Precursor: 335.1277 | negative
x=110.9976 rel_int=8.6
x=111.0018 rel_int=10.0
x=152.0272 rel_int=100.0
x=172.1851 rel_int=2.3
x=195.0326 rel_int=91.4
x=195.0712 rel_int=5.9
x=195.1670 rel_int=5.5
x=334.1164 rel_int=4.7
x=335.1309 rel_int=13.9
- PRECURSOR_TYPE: [M-H]-
- Anyone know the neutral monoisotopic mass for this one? 336.1353
- Neutral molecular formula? C16H21ClN4O2
- Any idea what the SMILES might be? COCC(NC(=O)NCCc1ccnn1C)c1ccc(Cl)cc1
- Instrument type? Bruker timsTOF Pro 2
- Which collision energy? 20 eV
- CCS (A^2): 182.9
